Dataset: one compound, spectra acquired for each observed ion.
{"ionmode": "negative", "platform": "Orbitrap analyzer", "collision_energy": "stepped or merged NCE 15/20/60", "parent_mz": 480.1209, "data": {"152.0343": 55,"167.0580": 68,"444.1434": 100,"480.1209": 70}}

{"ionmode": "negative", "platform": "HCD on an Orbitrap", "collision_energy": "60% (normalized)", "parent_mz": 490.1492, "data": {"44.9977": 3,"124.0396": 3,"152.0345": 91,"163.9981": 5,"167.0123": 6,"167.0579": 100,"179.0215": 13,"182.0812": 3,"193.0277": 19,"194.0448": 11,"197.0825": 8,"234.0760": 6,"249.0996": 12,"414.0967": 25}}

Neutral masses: 445.1515 from 480.1209 as [M+Cl]-, 445.1510 from 490.1492 as [M+HCOO]-.
1. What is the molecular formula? C21H24ClN5O4
2. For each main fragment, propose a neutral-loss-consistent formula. from the [M+Cl]- precursor, 444.1434 C21H23ClN5O4-
3. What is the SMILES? n12cc(Cl)ccc1nnc2N1CCCC(C(=O)Nc2cc(OC)c(OC)c(OC)c2)C1
4. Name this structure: 1-{6-CHLORO-[1,2,4]TRIAZOLO[4,3-A]PYRIDIN-3-YL}-N-(3,4,5-TRIMETHOXYPHENYL)PIPERIDINE-3-CARBOXAMIDE
